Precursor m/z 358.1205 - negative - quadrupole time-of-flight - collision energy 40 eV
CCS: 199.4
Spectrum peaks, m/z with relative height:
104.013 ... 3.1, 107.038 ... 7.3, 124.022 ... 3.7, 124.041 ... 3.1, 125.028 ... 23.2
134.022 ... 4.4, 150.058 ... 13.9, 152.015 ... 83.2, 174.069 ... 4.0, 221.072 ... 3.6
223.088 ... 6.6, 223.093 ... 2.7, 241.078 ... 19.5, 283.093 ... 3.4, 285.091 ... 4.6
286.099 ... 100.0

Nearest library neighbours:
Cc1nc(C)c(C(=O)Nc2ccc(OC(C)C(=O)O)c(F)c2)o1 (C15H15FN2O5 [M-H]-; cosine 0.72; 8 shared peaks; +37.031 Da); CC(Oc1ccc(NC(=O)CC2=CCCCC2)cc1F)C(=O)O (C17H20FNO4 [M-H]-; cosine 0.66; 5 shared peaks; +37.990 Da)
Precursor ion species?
[M-H]-
Formula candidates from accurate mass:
C15H23Cl2N5O (-0.5 ppm), C18H18FN3O4 (-1.0 ppm), C13H21F4N3O2S (-3.6 ppm), C12H24Cl2FN5O2 (-3.7 ppm), C18H19ClFN5 (-9.8 ppm); 85 CHNOPSFCl formulas within 10 ppm
Formula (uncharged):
C18H18FN3O4
Formula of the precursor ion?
C18H17FN3O4-
Peak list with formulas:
286.099 C15H13FN3O2-; 152.015 C7H3FNO2-; 125.028 C6H4FNO-
Anyone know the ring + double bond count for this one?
11
SMILES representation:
CC(Oc1ccc(NC(=O)C2CCc3ncncc3C2)cc1F)C(=O)O
